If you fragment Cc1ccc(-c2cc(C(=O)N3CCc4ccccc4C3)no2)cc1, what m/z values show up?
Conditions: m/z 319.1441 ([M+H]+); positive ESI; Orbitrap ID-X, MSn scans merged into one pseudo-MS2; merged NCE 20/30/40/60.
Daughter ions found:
# S (above 30% of base peak)
115.054, 142.065, 160.076, 319.144
# M (5-30%)
89.038, 91.054, 116.049, 117.070, 119.049, 140.049
